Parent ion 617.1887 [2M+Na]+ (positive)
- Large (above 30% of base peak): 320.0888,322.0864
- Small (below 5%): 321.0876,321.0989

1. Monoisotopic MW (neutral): 297.0993
2. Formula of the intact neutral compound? C12H16ClN5O2
3. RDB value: 7
4. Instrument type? Bruker timsTOF Pro 2
5. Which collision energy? 40 eV
6. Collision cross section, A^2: 224.1
